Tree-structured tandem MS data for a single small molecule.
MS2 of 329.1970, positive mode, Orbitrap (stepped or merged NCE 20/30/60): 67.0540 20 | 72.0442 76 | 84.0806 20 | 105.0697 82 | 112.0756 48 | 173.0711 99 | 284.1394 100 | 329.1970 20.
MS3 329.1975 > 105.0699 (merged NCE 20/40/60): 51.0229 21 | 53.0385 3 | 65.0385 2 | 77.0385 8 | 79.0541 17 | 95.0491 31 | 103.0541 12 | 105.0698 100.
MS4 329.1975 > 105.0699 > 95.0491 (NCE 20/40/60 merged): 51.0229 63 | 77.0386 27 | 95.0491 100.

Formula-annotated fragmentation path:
C18H25N4O2+ -(C10H16N4O2)-> C8H9+
{"adduct": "[M+H]+", "formula": "C18H24N4O2", "smiles": "Cc1ccccc1Cc1noc(C2CCN(C(=O)N(C)C)CC2)n1"}
